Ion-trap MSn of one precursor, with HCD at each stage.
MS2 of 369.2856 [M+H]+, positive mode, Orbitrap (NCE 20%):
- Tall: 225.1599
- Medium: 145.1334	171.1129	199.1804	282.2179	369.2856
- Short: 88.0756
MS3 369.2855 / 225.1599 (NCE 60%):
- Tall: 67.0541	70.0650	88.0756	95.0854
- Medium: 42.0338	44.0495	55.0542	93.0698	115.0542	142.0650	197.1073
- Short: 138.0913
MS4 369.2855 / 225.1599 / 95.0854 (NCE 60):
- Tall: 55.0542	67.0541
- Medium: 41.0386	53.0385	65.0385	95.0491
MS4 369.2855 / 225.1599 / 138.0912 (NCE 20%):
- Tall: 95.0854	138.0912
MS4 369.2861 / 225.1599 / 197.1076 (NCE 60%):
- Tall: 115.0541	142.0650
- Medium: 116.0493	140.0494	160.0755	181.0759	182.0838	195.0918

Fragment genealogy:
C19H37N4O3+, minus C7H16N2O gives C12H21N2O2+, minus C5H10N2O2 gives C7H11+
C19H37N4O3+, minus C7H16N2O gives C12H21N2O2+, minus C4H9NO gives C8H12NO+
{"formula": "C19H36N4O3", "smiles": "CC(CNC(=O)NCC1(N2CCOCC2)CCCCC1)N1CCOCC1"}
